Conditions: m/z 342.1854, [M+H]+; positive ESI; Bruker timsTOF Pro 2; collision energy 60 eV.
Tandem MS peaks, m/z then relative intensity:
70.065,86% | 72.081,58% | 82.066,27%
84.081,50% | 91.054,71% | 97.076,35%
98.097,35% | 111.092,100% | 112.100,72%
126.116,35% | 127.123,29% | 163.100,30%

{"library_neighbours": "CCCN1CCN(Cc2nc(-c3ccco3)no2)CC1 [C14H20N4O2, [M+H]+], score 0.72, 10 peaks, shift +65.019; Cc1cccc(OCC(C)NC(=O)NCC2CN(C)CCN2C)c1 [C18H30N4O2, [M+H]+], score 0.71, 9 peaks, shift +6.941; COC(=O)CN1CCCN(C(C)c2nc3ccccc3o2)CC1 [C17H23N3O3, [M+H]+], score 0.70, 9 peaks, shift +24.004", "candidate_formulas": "C16H25ClFN5 (-0.4 ppm), C16H27N3O3S (+2.4 ppm), C13H25F2N3O5 (+5.6 ppm), C16H24FN3O4 (+8.9 ppm), C14H26F3N3OS (+9.5 ppm); 40 CHNOPSFCl formulas within 10 ppm", "formula": "C16H27N3O3S", "smiles": "CC1CN(C)CCN1CCOc1ccc(S(=O)(=O)N(C)C)cc1"}
